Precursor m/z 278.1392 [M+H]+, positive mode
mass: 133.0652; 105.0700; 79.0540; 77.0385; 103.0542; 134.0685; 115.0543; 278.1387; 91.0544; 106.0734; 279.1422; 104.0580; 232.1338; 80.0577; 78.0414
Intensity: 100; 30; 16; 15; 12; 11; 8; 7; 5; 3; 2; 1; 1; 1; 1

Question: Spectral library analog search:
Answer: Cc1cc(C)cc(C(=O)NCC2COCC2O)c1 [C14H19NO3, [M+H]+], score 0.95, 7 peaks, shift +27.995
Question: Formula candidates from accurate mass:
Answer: C8H19N7O2S (-0.6 ppm), C15H19NO4 (+1.9 ppm), C16H15N5 (-3.0 ppm); 15 CHNOPSFCl formulas within 10 ppm
Question: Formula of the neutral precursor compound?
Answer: C15H19NO4
Question: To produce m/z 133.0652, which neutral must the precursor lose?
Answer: C6H11NO3
Question: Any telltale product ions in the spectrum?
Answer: 91.0544 = benzyl/tropylium, 77.0385 = phenyl
Question: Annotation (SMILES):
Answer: CCc1ccccc1C(=O)N1CCC(OC)(C(=O)O)C1
Question: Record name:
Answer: 1-(2-ethylbenzoyl)-3-methoxypyrrolidine-3-carboxylic acid
Question: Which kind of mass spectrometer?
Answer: Bruker timsTOF Pro 2
Question: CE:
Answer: stepped 20/40/60 eV
Question: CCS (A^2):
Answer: 161.1
